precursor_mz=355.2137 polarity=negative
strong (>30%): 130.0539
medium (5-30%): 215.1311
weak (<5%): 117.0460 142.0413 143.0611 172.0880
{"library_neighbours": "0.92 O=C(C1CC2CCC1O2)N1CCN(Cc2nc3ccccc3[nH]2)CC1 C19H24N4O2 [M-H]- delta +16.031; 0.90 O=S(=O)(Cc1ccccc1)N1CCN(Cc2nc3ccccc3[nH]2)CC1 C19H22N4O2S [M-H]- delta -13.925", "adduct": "[M-H]-", "formula": "C20H28N4O2", "smiles": "O=C(CCC1CCCCO1)N1CCN(Cc2nc3ccccc3[nH]2)CC1", "name": "1-{4-[(1H-1,3-benzodiazol-2-yl)methyl]piperazin-1-yl}-3-(oxan-2-yl)propan-1-one", "instrument": "Bruker timsTOF Pro 2", "collision_energy": "60 eV", "ccs": "182.6"}
